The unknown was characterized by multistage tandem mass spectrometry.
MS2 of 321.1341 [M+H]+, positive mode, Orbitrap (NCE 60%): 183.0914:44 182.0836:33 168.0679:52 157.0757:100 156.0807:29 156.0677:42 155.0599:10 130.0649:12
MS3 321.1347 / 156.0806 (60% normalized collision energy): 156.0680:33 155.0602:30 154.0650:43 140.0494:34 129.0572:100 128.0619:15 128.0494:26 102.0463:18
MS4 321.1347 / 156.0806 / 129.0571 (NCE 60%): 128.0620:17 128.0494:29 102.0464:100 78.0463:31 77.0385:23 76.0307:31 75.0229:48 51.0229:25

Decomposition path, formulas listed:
C18H17N4O2+, minus C7H7N3O2 gives C11H10N+, minus C2H3 gives C9H7N+
1. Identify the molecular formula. C18H16N4O2
2. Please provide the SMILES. NC(=O)c1cc(OC2CN(c3ccnc4ccccc34)C2)ccn1
